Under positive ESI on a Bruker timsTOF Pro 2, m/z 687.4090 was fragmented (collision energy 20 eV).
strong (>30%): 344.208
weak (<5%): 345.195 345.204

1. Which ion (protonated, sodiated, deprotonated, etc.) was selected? [2M+H]+
2. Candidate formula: C18H25N5O2
3. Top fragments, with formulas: 344.208 C18H26N5O2+
